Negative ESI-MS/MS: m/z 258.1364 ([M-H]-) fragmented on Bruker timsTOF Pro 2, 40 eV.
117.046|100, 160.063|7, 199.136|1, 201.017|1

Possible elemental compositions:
C13H17N5O (+1.4 ppm), C11H22N3O2P (-5.0 ppm), C12H21NO5 (+6.6 ppm); 8 CHNOPSFCl formulas within 10 ppm
Assigned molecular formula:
C13H17N5O
Write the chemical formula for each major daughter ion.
160.063 C7H6N5-
Predicted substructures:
alcohol, benzene ring
What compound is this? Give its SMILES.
OC1CCC(Nc2nnnn2-c2ccccc2)CC1
